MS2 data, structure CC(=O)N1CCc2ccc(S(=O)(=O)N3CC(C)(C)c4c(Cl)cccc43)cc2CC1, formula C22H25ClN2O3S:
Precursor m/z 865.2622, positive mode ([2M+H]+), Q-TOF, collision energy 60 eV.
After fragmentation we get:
INTENSE (30-100%): 181.066 | MODERATE (5-30%): 166.042 [C9H9ClN+] / 180.058 [C10H11ClN+]
CCS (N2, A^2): 282.1
